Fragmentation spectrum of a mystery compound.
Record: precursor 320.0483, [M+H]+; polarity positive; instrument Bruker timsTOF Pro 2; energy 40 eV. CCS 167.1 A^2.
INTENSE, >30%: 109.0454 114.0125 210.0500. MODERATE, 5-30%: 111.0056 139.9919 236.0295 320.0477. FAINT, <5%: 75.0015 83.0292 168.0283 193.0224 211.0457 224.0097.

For [M+H]+ the neutral molecule weighs 320.0483 - 1.0073 = 319.0410.
The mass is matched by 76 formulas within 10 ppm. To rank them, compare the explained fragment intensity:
C14H13ClF3NS +0.3 ppm, 100%
C8H13Cl2F2N5O2 -1.3 ppm, 100%
C12H9F4N3OS +2.4 ppm, 100%
C12H12F3N3S2 -4.5 ppm, 100%
Fragment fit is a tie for C12H9F4N3OS and C12H12F3N3S2. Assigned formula C12H9F4N3OS (+2.4 ppm, RDBE 8).
Proposed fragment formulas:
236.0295 C10H7FN3OS+, loss of C2H3F3
210.0500 C9H9FN3S+, loss of C3HF3O
139.9919 C4H2N3OS+, loss of C8H8F4
114.0125 C3H4N3S+, loss of C9H6F4O
111.0056 C3H2F3O+, loss of C9H8FN3S
Fragment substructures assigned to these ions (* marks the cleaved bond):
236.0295 *C(=O)Nc1nnc(Cc2ccc(F)cc2)s1
210.0500 *Nc1nnc(Cc2ccc(F)cc2)s1
114.0125 *Cc1nnc(N*)s1
111.0056 *C(=O)CC(F)(F)F
Answer: 3,3,3-trifluoro-N-{5-[(4-fluorophenyl)methyl]-1,3,4-thiadiazol-2-yl}propanamide; C12H9F4N3OS; C(C(=O)Nc1nnc(Cc2ccc(F)cc2)s1)C(F)(F)F
